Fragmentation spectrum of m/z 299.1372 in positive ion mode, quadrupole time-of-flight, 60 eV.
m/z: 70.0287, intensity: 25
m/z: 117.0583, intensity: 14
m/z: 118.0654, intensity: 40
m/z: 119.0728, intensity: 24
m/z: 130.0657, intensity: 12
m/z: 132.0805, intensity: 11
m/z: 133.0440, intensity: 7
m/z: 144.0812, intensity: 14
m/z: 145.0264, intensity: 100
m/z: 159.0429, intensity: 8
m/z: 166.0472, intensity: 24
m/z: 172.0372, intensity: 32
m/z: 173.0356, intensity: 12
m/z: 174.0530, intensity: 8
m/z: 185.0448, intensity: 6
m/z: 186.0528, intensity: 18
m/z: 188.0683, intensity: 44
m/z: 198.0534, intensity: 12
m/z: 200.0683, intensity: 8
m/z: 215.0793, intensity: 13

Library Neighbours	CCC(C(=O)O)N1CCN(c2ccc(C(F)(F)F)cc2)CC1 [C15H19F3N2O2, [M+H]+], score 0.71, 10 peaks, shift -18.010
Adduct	[M+H-H2O]+
Formula	C15H19F3N2O2
Smiles	O=C(CCCO)N1CCN(c2ccc(C(F)(F)F)cc2)CC1
